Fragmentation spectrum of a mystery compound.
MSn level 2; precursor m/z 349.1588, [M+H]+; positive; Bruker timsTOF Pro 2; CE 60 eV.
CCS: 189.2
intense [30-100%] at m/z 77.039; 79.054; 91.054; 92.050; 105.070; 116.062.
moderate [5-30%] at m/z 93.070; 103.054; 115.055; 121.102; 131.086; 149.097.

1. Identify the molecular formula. C18H24N2O3S
2. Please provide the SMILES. CCOc1cc(C)c(S(=O)(=O)NCc2ccccn2)cc1C(C)C
